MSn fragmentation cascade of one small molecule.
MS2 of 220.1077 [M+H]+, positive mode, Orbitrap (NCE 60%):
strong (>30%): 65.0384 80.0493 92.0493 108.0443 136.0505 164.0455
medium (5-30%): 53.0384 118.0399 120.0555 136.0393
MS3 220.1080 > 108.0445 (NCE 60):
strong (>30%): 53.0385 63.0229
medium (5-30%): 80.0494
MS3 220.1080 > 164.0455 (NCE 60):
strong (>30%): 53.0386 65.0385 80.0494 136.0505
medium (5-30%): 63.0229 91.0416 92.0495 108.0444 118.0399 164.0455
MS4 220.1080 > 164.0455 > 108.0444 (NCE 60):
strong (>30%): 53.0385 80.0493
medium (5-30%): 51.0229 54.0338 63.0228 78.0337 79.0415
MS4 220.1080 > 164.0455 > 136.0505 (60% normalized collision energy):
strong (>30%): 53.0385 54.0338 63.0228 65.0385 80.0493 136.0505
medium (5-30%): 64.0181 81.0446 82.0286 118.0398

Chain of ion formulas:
C11H14N3O2+ -(C4H8)-> C7H6N3O2+ -(CN2O)-> C6H6NO+
C11H14N3O2+ -(C4H8)-> C7H6N3O2+ -(CO)-> C6H6N3O+
Composition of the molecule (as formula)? C11H13N3O2
Give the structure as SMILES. CCC(C)n1ncc2cc(C(=O)O)cnc21
